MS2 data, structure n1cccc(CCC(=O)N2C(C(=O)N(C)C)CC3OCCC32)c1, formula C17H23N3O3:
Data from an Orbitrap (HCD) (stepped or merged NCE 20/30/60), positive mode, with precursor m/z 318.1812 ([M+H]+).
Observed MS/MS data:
strong (>30%): 94.065 112.075 134.060 245.129 318.181
medium (5-30%): 106.065 185.128
weak (<5%): 84.080 95.049 227.118 273.123
